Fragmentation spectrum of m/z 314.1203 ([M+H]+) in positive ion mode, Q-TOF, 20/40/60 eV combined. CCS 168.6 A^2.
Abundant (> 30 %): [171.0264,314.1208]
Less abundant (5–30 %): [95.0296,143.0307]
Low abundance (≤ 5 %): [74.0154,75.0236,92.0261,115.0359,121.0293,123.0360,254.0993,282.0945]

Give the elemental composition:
C15H17F2NO4
Major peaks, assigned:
254.0993 C13H14F2NO2+, 171.0264 C8H5F2O2+, 143.0307 C7H5F2O+, 115.0359 C6H5F2+, 95.0296 C6H4F+
Tentative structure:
COC(=O)C1CCN(C(=O)c2cccc(OC(F)F)c2)CC1
